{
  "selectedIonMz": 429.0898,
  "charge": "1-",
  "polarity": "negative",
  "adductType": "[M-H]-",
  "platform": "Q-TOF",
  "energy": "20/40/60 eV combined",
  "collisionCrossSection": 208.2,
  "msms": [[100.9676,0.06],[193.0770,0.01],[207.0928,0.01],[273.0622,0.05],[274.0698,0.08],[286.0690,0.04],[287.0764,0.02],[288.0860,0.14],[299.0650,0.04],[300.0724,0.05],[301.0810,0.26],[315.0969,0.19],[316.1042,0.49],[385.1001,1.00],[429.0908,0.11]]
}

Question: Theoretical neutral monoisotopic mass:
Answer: 430.0963
Question: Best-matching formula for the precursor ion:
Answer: C22H16F3N2O2S-
Question: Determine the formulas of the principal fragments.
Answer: 385.1001 C21H16F3N2S-, 316.1042 C20H16N2S-, 301.0810 C19H13N2S-
Question: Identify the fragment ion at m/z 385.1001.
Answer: C21H16F3N2S-
Question: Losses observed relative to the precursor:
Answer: CO2 (carbon dioxide) to 385.1001
Question: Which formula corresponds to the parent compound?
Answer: C22H17F3N2O2S
Question: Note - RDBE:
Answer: 14
Question: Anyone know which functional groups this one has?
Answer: carboxylic acid, tertiary amine, thioether, benzene ring, pyridine, trifluoromethyl
Question: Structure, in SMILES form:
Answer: CN1CC(=Cc2ccc(SC(F)(F)F)cc2)c2nc3ccccc3c(C(=O)O)c2C1
